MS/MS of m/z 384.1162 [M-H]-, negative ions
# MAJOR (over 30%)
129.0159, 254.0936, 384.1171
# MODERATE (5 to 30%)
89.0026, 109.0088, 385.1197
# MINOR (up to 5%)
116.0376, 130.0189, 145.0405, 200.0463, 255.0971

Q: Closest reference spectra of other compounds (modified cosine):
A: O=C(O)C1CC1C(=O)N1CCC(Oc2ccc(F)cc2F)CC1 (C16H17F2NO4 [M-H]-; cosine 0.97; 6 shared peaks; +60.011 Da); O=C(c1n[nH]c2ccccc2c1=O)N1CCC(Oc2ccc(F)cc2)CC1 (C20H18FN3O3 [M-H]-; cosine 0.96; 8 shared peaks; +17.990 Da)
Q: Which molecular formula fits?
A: C20H17F2N3O3
Q: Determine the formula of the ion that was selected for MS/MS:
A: C20H16F2N3O3-
Q: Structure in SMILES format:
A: O=C(c1n[nH]c2ccccc2c1=O)N1CCC(Oc2ccc(F)cc2F)CC1
Q: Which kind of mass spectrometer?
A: Bruker timsTOF Pro 2
Q: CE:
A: 20/40/60 eV combined
Q: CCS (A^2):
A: 191.7
